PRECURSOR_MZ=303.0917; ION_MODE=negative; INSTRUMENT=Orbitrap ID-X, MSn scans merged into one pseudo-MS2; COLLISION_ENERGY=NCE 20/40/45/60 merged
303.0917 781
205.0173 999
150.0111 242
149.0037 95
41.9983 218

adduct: [M-H]-
formula: C16H17ClN2O2
precursor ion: C16H16ClN2O2-
smiles: O1CCC(C2CN(C(=O)c3cc4ccc(Cl)cc4[nH]3)C2)C1
